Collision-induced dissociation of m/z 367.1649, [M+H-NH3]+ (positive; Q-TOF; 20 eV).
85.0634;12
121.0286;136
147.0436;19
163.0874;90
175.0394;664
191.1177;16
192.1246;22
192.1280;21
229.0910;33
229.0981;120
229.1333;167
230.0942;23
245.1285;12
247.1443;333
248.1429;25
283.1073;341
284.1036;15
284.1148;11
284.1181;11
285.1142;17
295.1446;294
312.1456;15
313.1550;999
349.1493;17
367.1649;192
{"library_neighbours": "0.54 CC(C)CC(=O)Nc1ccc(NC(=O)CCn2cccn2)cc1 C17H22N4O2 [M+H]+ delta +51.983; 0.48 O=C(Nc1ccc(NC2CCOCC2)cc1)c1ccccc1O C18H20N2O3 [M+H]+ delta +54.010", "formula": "C21H25N3O4", "fragments": "313.1550 C18H21N2O3+, 295.1446 C18H19N2O2+, 283.1073 C16H15N2O3+, 247.1443 C14H19N2O2+, 175.0394 C10H7O3+", "smiles": "NC(=O)c1ccccc1OCCC(=O)Nc1ccc(NC2CCOCC2)cc1"}
